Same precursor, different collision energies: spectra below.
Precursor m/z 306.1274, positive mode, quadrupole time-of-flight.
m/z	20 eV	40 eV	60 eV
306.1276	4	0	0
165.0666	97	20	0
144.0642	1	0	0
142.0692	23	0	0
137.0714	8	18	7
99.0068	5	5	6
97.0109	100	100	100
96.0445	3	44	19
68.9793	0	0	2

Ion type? [M+H]+. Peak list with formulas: 165.0666 C8H9N2O2+, 142.0692 C7H12NS+, 137.0714 C7H9N2O+, 97.0109 C5H5S+, 96.0445 C5H6NO+. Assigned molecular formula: C15H19N3O2S. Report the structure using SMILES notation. CCN(Cc1cccs1)C(=O)Cc1c(C)nc(C)[nH]c1=O. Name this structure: 2-(2,4-dimethyl-6-oxo-1,6-dihydropyrimidin-5-yl)-N-ethyl-N-[(thiophen-2-yl)methyl]acetamide.
